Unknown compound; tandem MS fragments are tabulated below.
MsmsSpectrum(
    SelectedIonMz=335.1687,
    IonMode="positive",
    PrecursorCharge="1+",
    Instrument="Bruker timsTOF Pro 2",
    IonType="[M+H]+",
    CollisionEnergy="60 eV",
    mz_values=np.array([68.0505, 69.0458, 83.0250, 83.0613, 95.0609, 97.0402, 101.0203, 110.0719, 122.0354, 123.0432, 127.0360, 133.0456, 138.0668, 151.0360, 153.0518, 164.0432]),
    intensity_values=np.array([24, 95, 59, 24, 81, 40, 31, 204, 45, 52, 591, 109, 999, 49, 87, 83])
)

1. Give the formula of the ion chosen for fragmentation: C17H21F2N4O+
2. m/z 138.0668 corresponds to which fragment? C6H8N3O+
3. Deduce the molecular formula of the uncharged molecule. C17H20F2N4O
4. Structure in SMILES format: Cc1cn(C)nc1NC(=O)N1CCCC(c2ccc(F)c(F)c2)C1
